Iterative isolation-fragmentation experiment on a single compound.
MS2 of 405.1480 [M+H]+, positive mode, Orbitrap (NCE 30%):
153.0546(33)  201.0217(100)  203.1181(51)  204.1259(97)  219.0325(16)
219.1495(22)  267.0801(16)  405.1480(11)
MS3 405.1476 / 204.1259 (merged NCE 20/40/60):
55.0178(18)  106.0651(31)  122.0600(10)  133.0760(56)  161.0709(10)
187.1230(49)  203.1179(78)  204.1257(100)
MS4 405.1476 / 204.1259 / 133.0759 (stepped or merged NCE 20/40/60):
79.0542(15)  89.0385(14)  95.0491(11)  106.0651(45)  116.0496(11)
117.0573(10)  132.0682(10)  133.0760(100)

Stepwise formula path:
C20H25N2O5S+, minus C8H9O4S gives C12H16N2O+, minus C4H7O gives C8H9N2+
{"formula": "C20H24N2O5S", "smiles": "O=S(=O)(Nc1ccc(C)c(N2CCCCC2=O)c1)c1ccc(OC)cc1OC"}
